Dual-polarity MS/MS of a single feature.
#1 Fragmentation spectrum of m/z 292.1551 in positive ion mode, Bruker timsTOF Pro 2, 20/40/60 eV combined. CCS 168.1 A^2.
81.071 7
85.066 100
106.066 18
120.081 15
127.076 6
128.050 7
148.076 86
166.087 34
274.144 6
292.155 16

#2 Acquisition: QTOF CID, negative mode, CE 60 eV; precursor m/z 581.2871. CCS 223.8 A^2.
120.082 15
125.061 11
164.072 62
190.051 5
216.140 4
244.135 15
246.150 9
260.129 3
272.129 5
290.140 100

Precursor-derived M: 291.1478 from 292.1551 as [M+H]+; 291.1472 from 581.2871 as [2M-H]-.
FORMULA: C16H21NO4
FRAGMENTS: from the [2M-H]- precursor, 290.140 C16H20NO4-, 244.135 C15H18NO2-, 164.072 C9H10NO2-, 125.061 C7H9O2-, 120.082 C8H10N-
SMILES: O=C(O)CCc1cccc(NC(=O)CC2CCCCO2)c1
